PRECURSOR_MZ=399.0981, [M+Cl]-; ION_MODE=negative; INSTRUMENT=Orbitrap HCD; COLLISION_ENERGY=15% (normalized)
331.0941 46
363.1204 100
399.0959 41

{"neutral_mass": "364.1284", "candidate_formulas": "C18H16N6O3 (+0.9 ppm), C15H25FN2O3S2 (-1.0 ppm), C10H17F5N6O3 (+1.3 ppm), C17H26ClFO3S (+3.2 ppm), C13H26ClFO8 (-3.6 ppm); 57 CHNOPSFCl formulas within 5 ppm", "formula": "C18H16N6O3", "precursor_ion": "C18H16ClN6O3-", "neutral_losses": "ClH (hydrogen chloride) to 363.1204", "smiles": "O=C(CCc1nc(-c2ccco2)no1)NCc1ccnc(-n2ccnc2)c1"}
